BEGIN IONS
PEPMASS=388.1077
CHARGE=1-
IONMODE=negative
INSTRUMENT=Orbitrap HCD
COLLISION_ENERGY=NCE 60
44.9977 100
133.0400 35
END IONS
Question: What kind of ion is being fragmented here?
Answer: [M+HCOO]-
Question: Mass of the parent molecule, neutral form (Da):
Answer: 343.1088
Question: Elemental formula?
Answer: C18H18ClN3O2
Question: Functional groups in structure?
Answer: amide, benzene ring, furan, pyrazole, aryl chloride
Question: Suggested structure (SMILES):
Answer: O=C(CCc1cccc(Cl)c1)NCCn1cc(-c2ccoc2)cn1
